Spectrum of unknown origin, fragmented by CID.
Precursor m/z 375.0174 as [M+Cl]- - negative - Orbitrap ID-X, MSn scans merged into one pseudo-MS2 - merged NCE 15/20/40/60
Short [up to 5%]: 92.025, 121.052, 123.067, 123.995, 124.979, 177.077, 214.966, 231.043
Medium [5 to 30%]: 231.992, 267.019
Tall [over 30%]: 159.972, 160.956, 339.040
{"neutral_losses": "ClH (hydrogen chloride) to 339.040", "formula": "C14H14Cl2N4O2", "smiles": "CC(Oc1cc(Cl)ccc1Cl)C(=O)NN=Cc1ccnn1C", "name": "2-(2,5-dichlorophenoxy)-N'-[(E)-(1-methyl-1H-pyrazol-5-yl)methylidene]propanehydrazide"}
